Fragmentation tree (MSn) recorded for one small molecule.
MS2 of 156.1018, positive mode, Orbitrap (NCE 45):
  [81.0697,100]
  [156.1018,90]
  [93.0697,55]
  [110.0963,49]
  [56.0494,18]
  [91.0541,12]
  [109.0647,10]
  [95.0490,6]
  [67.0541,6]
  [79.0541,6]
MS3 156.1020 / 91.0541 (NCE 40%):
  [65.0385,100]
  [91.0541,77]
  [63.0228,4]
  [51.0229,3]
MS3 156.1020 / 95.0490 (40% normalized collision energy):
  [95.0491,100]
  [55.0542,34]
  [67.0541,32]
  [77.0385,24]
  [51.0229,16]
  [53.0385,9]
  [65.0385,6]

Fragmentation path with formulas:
C8H14NO2+, minus CH7NO2 gives C7H7+
C8H14NO2+, minus C2H7NO gives C6H7O+
Selected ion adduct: [M+H]+. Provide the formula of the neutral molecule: C8H13NO2. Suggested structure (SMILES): O=C(O)C12CCC(CC1)NC2.
